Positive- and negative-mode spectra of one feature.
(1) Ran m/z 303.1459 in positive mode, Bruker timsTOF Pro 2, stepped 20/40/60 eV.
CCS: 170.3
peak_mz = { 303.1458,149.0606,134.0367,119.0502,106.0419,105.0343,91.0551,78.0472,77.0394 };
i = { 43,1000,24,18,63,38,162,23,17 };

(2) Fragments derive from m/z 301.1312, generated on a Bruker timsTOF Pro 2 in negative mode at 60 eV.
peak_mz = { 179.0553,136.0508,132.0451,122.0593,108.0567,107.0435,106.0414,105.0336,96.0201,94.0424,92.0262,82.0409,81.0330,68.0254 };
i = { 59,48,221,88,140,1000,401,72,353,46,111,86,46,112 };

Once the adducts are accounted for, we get 302.1386 from 303.1459 as [M+H]+, 302.1385 from 301.1312 as [M-H]-.
1. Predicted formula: C15H18N4O3
2. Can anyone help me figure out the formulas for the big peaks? from the [M-H]- precursor, 132.0451 C8H6NO-, 108.0567 C5H6N3-, 106.0414 C5H4N3-, 96.0201 C3H2N3O-, 68.0254 C2H2N3-
3. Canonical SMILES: COc1cc(C)ccc1C(=O)NC1CCOC1c1ncn[nH]1
